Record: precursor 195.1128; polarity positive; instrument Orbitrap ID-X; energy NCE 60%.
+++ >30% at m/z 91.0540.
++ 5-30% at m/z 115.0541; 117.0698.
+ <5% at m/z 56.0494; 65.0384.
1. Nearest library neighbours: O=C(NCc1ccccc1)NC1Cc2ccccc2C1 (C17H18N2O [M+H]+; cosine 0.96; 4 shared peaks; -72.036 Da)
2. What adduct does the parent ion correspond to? [M+H]+
3. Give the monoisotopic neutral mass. 194.1055
4. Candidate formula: C10H14N2O2
5. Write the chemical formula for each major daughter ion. 117.0698 C9H9+, 115.0541 C9H7+, 91.0540 C7H7+
6. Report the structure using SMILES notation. NC(=O)OCC(N)Cc1ccccc1
7. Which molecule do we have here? Solriamfetol
